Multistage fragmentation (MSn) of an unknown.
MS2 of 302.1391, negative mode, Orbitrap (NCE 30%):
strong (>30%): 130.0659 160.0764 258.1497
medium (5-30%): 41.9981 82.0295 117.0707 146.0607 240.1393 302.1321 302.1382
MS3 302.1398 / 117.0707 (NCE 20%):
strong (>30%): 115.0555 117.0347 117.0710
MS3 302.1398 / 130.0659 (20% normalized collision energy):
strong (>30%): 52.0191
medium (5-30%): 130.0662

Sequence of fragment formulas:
C17H20NO4-, minus C8H11NO4 gives C9H9-
C17H20NO4-, minus C8H12O4 gives C9H8N-
{"adduct": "[M-H]-", "formula": "C17H21NO4", "smiles": "O=C1OC(C(=O)NCC2(O)CCCCC2)Cc2ccccc21"}
